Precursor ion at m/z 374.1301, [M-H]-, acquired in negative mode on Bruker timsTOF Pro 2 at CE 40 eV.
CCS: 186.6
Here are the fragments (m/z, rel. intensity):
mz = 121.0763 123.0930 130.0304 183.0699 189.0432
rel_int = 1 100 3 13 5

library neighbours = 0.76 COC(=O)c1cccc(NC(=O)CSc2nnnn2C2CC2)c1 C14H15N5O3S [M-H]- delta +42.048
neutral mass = 375.1365
candidate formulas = C17H21N5O3S (+2.3 ppm), C21H23ClFNO2 (-7.4 ppm), C17H26FNO3S2 (+9.5 ppm), C16H26ClF4NS (-9.8 ppm); 99 CHNOPSFCl formulas within 10 ppm
formula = C17H21N5O3S
groups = ester, amide, methoxy, thioether, benzene ring
smiles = COC(=O)c1cccc(NC(=O)CSc2nnnn2C2CCCCC2)c1
name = methyl 3-{2-[(1-cyclohexyl-1H-1,2,3,4-tetrazol-5-yl)sulfanyl]acetamido}benzoate
